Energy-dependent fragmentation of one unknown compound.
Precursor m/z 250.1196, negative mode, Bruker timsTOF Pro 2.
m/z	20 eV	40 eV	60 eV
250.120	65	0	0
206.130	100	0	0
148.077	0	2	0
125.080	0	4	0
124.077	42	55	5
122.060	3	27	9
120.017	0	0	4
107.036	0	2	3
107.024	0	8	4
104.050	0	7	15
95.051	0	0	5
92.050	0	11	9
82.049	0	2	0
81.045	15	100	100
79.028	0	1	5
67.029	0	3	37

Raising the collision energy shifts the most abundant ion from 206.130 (C11H16N3O-) to 81.045 (C4H5N2-).
Adduct	[M-H]-
Fragments	206.130 C11H16N3O-, 124.077 C7H10NO-, 122.060 C7H8NO-, 104.050 C7H6N-, 92.050 C6H6N-, 81.045 C4H5N2-, 67.029 C3H3N2-
Formula	C12H17N3O3
Smiles	O=C(c1cncn1C)N1CCCC(C)C1C(=O)O
Name	3-methyl-1-(1-methyl-1H-imidazole-5-carbonyl)piperidine-2-carboxylic acid
